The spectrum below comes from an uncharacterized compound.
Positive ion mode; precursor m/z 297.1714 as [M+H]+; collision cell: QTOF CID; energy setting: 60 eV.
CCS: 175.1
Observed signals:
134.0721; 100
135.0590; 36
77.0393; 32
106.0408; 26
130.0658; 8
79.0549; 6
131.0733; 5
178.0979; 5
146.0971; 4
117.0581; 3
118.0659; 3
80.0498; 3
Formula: C17H20N4O
Rdbe: 10
Groups: amide; aniline nitrogen; benzene ring; pyrazole
Name: 5-cyclopropyl-N-[2-(2,3-dihydro-1H-indol-1-yl)ethyl]-1H-pyrazole-3-carboxamide
Smiles: C1CC1c1cc(C(=O)NCCN2CCc3ccccc32)n[nH]1
